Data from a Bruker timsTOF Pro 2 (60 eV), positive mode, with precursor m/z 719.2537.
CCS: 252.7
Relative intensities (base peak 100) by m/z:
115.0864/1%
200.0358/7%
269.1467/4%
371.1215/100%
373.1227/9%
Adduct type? [2M+Na]+
Proposed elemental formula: C15H22F2N2O3S
Structure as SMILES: CCC(NC(=O)NC(C)CCS(C)(=O)=O)c1ccc(F)cc1F
Record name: 1-[1-(2,4-difluorophenyl)propyl]-3-(4-methanesulfonylbutan-2-yl)urea
